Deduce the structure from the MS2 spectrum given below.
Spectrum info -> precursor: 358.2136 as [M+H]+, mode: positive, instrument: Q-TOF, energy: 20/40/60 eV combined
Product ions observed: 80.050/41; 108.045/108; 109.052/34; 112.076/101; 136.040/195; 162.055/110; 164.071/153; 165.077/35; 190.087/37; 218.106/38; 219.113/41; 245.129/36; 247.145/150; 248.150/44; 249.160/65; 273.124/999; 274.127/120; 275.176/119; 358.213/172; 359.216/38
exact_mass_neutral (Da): 357.2052
Which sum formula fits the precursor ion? C20H28N3O3+
Assigned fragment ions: 273.124 C15H17N2O3+, 247.145 C14H19N2O2+, 164.071 C9H10NO2+
m/z 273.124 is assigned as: C15H17N2O3+
State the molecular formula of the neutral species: C20H27N3O3
RDBE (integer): 9
Groups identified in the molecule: amide, aniline nitrogen, benzene ring, piperidine
Resolved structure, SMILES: CCOc1ccc(C(=O)N2CCCCC2)cc1NC(C)c1cc(C)on1
